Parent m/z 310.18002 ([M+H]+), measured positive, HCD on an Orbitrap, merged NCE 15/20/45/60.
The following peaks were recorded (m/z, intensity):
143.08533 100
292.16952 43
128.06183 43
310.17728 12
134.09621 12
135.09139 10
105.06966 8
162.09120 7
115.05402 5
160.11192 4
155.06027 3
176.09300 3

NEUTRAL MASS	309.1729
NEUTRAL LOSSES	H2O (water) to 292.16952
FORMULA	C20H23NO2
RDBE	10
SMILES	Cc1cccc(CC(=O)NCC2(O)CCc3ccccc3C2)c1
